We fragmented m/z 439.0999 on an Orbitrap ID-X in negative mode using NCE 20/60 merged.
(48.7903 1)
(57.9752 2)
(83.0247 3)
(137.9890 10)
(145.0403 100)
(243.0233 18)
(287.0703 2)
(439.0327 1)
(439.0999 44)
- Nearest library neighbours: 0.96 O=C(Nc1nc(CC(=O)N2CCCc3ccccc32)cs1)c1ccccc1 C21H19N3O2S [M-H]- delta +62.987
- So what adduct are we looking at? [M-H]-
- Which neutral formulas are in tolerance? C22H21ClN4O2S (-0.5 ppm), C13H23ClFN8O2PS (-0.7 ppm), C22H18ClF5N2 (-1.6 ppm), C16H25O12P (-2.7 ppm), C15H25Cl2F3N2O5 (-4.7 ppm); 150 CHNOPSFCl formulas within 5 ppm
- So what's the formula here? C22H21ClN4O2S
- Does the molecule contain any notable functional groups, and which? amide, aniline nitrogen, benzene ring, piperazine, thiazole, aryl chloride
- Can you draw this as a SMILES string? O=C(Nc1nc(CC(=O)N2CCN(c3ccccc3Cl)CC2)cs1)c1ccccc1
